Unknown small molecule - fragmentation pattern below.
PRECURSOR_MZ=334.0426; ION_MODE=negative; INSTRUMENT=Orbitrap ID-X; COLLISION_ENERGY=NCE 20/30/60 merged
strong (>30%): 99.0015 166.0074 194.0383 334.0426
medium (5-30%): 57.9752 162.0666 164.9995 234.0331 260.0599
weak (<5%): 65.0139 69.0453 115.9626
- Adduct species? [M-H]-
- exact_mass_neutral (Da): 335.0511
- PRECURSOR_FORMULA: C13H12N5O2S2-
- Annotate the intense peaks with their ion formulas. 194.0383 C8H8N3OS-; 166.0074 C6H4N3OS-; 162.0666 C8H8N3O-; 99.0015 C3H3N2S-; 57.9752 CNS-
- Product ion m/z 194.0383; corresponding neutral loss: C5H4N2OS
- Elemental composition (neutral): C13H13N5O2S2
- Substructure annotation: amide, thioether, furan, thiazole
- Best-matching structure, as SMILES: CCn1c(SCC(=O)Nc2nccs2)nnc1-c1ccco1
